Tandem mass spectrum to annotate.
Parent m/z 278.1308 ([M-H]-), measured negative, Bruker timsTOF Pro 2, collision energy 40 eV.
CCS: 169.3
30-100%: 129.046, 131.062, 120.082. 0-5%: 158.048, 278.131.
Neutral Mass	279.1372
Fragments	131.062 C8H7N2-, 129.046 C8H5N2-, 120.082 C8H10N-
Formula	C17H17N3O
Smiles	Cc1ccc(C)c(NC(=O)Cc2c[nH]c3ncccc23)c1
